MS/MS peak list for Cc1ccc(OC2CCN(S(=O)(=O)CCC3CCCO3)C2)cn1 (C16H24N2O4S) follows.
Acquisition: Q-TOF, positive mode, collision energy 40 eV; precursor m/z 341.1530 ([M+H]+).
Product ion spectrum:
No.	peak_mz	Relative intensity	label
1	79.0544	3	C6H7+
2	81.0700	17	C6H9+
3	82.0653	3	C5H8N+
4	97.0655	7	C6H9O+
5	110.0608	100	C6H8NO+
6	120.9959	2	C3H5O3S+
7	163.0428	2	C6H11O3S+
CCS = 178.7
